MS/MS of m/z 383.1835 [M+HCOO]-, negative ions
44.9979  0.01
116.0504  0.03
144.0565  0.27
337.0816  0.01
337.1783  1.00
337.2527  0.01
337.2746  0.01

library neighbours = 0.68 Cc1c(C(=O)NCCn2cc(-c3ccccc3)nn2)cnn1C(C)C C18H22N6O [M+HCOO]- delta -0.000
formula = C18H22N6O
groups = amide; benzene ring; pyrazole
smiles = CC(C)c1cc(C(=O)NCCn2cc(-c3ccccc3)nn2)n(C)n1
instrument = Orbitrap ID-X
collision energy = NCE 15%
